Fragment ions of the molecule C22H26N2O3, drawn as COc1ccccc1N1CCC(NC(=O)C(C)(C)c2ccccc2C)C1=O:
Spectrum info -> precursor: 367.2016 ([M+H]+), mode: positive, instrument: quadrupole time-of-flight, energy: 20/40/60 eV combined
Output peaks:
105.0701 , 100 / 133.1015 , 96 / 136.0760 , 53 / 207.1131 , 45 / 367.2019 , 43 / 217.0975 , 14 / 121.0523 , 11 / 349.1904 , 6 / 120.0444 , 5 / 93.0700 , 5 / 77.0388 , 4 / 190.0867 , 4
Ion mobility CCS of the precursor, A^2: 189.8
